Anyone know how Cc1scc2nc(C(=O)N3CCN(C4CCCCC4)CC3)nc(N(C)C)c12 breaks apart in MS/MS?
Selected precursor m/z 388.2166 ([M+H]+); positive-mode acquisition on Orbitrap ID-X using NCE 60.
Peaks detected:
Strong (over 30%): 210.070,263.096 [C12H15N4OS+]. Medium (5 to 30%): 55.054 [C4H7+],163.032 [C8H7N2S+],192.059 [C9H10N3S+],194.075 [C9H12N3S+],219.070 [C10H11N4S+],259.101 [C13H15N4S+],288.128 [C14H18N5S+],289.112 [C14H17N4OS+],306.139 [C14H20N5OS+]. Weak (up to 5%): 71.060.
